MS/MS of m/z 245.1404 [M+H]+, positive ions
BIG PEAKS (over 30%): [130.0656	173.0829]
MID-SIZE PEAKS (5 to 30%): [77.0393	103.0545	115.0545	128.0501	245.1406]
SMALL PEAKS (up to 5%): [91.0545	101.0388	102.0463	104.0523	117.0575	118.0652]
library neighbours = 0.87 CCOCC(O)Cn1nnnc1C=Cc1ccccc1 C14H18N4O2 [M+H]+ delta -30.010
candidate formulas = C13H16N4O (+2.9 ppm), C12H21ClN2O (-4.6 ppm), C8H16F4N4 (+8.3 ppm); 9 CHNOPSFCl formulas within 10 ppm
formula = C13H16N4O
precursor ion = C13H17N4O+
fragments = 173.0829 C9H9N4+, 103.0545 C8H7+, 91.0545 C7H7+, 77.0393 C6H5+
diagnostic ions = 91.0545 = benzyl/tropylium; 77.0393 = phenyl
rdbe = 8
smiles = c1ccccc1C=Cc1nnnn1CC(C)(C)O
name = 2-methyl-1-[5-(2-phenylethenyl)-1H-1,2,3,4-tetrazol-1-yl]propan-2-ol
instrument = Bruker timsTOF Pro 2
collision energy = 20/40/60 eV combined
ccs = 161.5
